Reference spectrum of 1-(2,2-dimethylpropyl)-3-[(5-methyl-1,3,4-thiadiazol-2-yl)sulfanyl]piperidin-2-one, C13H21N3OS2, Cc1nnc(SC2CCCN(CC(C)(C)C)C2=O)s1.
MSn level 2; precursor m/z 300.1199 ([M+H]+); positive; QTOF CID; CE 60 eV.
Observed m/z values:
<mz>85.0116 87.0273 101.0174 102.0379 112.0764 130.0328 172.1161</mz>
<height>22 4 5 100 2 14 2</height>
<annotation>"C4H5S+" "C4H7S+" "C3H5N2S+" "C4H8NS+" "C6H10NO+" "C5H8NOS+" "C9H18NS+"</annotation>
